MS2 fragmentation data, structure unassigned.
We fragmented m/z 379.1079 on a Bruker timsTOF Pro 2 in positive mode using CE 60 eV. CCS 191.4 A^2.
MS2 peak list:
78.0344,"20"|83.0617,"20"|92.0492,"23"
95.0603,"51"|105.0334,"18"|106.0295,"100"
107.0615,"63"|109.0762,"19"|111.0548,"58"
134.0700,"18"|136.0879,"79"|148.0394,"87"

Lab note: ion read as [M+H]+, so M = 379.1079 - 1.0073 = 378.1006 Da.
formula_candidates=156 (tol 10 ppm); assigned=C16H18N4O5S; error=+2.2 ppm; rdbe=10
Peak-by-peak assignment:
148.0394 C8H6NO2+, loss of C8H13N3O3S
136.0879 C7H10N3+, loss of C9H9NO5S
111.0548 C5H7N2O+, loss of C11H12N2O4S
107.0615 C6H7N2+, loss of C10H12N2O5S
106.0295 C6H4NO+, loss of C10H15N3O4S
95.0603 C5H7N2+, loss of C11H12N2O5S
92.0492 C6H6N+, loss of C10H13N3O5S
Suggested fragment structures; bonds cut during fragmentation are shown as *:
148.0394 *c1ccc2c(c1)NC(=O)CO2
111.0548 *OC(*)c1cnn(C)c1
107.0615 *CC(*)c1cnn(C)c1
95.0603 *C(*)c1cnn(C)c1
Pretty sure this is Cn1cc(C2CN(S(=O)(=O)c3ccc4c(c3)NC(=O)CO4)CCO2)cn1 - formula checks out as C16H18N4O5S.
